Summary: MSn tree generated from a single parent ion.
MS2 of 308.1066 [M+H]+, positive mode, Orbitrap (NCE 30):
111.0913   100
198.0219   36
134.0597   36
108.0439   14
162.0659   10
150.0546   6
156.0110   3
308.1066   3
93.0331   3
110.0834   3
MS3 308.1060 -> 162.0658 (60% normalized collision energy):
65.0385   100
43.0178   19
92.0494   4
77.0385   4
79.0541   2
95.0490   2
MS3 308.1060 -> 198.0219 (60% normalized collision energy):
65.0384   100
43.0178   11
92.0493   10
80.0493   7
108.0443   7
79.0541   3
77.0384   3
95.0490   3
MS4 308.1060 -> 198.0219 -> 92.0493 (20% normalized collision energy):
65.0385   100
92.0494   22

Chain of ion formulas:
C14H18N3O3S+ -(C6H10N2)-> C8H8NO3S+ -(C2H2O3S)-> C6H6N+
{"formula": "C14H17N3O3S", "smiles": "CCc1nc(C)cn1S(=O)(=O)c1ccc(NC(C)=O)cc1"}
